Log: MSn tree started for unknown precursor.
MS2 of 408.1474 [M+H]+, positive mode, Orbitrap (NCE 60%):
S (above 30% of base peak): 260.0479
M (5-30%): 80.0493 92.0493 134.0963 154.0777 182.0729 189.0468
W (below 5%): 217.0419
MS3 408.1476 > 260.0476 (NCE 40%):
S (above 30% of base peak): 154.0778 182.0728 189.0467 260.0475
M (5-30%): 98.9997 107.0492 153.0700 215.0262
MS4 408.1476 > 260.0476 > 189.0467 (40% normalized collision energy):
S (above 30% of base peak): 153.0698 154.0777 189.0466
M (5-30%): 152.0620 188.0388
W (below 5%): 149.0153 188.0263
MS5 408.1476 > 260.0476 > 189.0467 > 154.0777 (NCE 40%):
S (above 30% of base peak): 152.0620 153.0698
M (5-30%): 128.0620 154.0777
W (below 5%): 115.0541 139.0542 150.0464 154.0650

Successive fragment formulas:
C23H23ClN3O2+ -(C9H12N2)-> C14H11ClNO2+ -(C2HNO2)-> C12H10Cl+ -(Cl)-> C12H10+
FORMULA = C23H22ClN3O2
SMILES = NC(=O)c1ccc(Oc2ccc(CN3CCCC3c3cccnc3)cc2)c(Cl)c1
